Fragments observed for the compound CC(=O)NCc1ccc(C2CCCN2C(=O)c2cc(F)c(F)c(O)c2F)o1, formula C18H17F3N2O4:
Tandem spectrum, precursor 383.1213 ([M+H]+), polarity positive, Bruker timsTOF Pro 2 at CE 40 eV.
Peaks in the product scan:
mz <- c(105.071, 133.066, 149.084, 150.092, 175.001, 244.059, 324.085)
intensity <- c(7, 14, 10, 7, 100, 3, 8)
assignment <- c(NA, NA, NA, "C9H12NO+", "C7H2F3O2+", "C11H9F3NO2+", "C16H13F3NO3+")
Collision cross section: 178.7
